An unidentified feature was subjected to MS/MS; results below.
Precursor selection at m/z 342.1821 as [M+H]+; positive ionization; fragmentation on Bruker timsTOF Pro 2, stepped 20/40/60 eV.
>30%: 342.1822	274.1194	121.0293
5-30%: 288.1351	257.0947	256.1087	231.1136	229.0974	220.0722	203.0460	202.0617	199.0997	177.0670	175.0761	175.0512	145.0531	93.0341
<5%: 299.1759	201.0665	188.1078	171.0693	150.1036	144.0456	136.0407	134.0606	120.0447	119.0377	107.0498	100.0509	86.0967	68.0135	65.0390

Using [M+H]+, the arithmetic 342.1821 - 1.0073 gives 341.1748 Da for M.
Formula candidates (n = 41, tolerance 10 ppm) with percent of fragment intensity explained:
C12H23N9OS +0.6 ppm, 97%
C19H23N3O3 +2.6 ppm, 100%
C14H24ClN7O +5.1 ppm, 95%
C13H24N7O2P +5.6 ppm, 91%
C12H20FN9O2 +7.1 ppm, 83%
Result: C19H23N3O3 explains the most MS/MS signal at +2.6 ppm, RDBE 10.
Explaining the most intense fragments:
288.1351 C15H18N3O3+, loss of C4H6
274.1194 C14H16N3O3+, loss of C5H8
256.1087 C14H14N3O2+, loss of C5H10O
220.0722 C10H10N3O3+, loss of C9H14
203.0460 C10H7N2O3+, loss of C9H17N
202.0617 C10H8N3O2+, loss of C9H16O
177.0670 C9H9N2O2+, loss of C10H15NO
Cleavage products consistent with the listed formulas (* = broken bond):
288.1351 *Oc1ccc(-c2nc(CC(=O)NC3CCCC3)no2)cc1
274.1194 *NC(=O)Cc1noc(-c2ccc(OCC3CC3)cc2)n1
220.0722 *NC(=O)Cc1noc(-c2ccc(O*)cc2)n1
203.0460 *Oc1ccc(-c2nc(CC(*)=O)no2)cc1
Conclusion: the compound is O=C(Cc1noc(-c2ccc(OCC3CC3)cc2)n1)NC1CCCC1, formula C19H23N3O3.
